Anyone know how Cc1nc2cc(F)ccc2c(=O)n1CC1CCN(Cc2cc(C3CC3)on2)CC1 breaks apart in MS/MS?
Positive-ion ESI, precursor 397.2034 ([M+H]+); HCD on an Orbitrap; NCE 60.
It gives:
strong (>30%): 219.149 [C13H19N2O+] 110.096 [C7H12N+]
medium (5-30%): 245.109 [C14H14FN2O+] 122.060 [C7H8NO+] 82.065 [C5H8N+] 44.049 [C2H6N+] 67.054 [C5H7+] 288.152 98.096 [C6H12N+] 81.069 [C6H9+] 179.061 [C9H8FN2O+]
weak (<5%): 137.107 [C8H13N2+]
